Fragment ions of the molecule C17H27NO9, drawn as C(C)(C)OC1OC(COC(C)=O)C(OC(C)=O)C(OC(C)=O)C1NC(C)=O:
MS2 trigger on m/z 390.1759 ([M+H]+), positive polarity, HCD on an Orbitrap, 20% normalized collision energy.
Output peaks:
210.0765	25 <C10H12NO4+>;
168.0658	30 <C8H10NO3+>;
150.0551	100 <C8H8NO2+>;
126.0550	12 <C6H8NO2+>;
109.0285	29 <C6H5O2+>;
108.0445	5 <C6H6NO+>;
106.0652	4 <C7H8N+>;
81.0335	4 <C5H5O+>
